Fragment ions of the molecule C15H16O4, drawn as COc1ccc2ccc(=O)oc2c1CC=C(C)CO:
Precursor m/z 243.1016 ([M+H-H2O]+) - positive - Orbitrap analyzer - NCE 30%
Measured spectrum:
Ion m/z  Rel. Int. %  annotation
57.0698  7  C4H9+
69.0698  10  C5H9+
131.0491  33  C9H7O+
145.0648  6  C10H9O+
159.0440  35  C10H7O2+
173.0598  34  C11H9O2+
175.0391  24  C10H7O3+
187.0391  22  C11H7O3+
189.0547  100  C11H9O3+
201.0548  24  C12H9O3+
203.0705  8  C12H11O3+
243.1018  8  C15H15O3+
